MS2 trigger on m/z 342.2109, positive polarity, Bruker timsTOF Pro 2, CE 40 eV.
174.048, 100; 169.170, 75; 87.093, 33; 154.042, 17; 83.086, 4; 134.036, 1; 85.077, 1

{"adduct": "[M+H]+", "neutral_mass": "341.2027", "formula": "C16H25F2N5O", "rdbe": "6", "smiles": "N1(C2CCCCC2)CCN(C(=O)Nc2ccn(CC(F)F)n2)CC1"}
